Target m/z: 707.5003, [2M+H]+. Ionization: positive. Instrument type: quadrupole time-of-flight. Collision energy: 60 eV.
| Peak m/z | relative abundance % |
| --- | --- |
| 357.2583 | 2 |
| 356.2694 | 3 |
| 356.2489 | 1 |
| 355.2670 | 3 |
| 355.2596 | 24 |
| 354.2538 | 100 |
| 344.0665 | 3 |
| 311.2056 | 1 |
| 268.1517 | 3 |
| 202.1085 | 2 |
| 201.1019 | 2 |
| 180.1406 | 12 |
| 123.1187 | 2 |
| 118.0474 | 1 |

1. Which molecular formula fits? C22H31N3O
2. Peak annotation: 354.2538 C22H32N3O+
3. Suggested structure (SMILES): CC1(C)CC2CC(C)(CN2C(=O)c2ccc3c(ccn3CCCN)c2)C1
